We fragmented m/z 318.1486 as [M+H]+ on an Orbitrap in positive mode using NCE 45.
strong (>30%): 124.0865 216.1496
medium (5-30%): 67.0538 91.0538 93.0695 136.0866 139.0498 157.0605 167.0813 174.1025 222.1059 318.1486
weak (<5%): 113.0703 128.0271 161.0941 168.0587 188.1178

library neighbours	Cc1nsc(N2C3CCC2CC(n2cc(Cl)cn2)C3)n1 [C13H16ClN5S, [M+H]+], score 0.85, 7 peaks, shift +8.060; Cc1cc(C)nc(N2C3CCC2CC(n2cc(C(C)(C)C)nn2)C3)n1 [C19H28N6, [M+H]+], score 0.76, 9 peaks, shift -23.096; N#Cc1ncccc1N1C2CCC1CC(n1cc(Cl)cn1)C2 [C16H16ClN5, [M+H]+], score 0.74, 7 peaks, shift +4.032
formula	C16H20ClN5
rdbe	9
smiles	Cc1ncnc(N2C3CCC2CC(n2cc(Cl)cn2)C3)c1C
